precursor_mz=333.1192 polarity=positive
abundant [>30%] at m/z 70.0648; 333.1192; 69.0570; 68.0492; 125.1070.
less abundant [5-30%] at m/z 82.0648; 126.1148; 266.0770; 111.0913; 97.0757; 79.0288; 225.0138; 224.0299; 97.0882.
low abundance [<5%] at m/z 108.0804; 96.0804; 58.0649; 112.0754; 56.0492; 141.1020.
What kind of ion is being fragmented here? [M+H]+. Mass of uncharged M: 332.1119. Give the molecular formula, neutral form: C13H18F2N4O2S. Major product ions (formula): 126.1148 C7H14N2+, 125.1070 C7H13N2+, 111.0913 C6H11N2+, 97.0757 C5H9N2+, 82.0648 C5H8N+, 70.0648 C4H8N+, 69.0570 C4H7N+, 68.0492 C4H6N+. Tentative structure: O=S(=O)(c1ccn(C2CC2(F)F)n1)N(C1CC1)C1CCNC1. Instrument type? Orbitrap ID-X. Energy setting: NCE 20/30/60 merged.
